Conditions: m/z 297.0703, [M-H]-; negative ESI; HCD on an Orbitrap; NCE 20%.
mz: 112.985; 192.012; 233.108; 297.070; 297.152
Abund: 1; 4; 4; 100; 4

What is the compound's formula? C16H14N2O2S. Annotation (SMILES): Cc1ccccc1NS(=O)(=O)c1cccc2ncccc12.
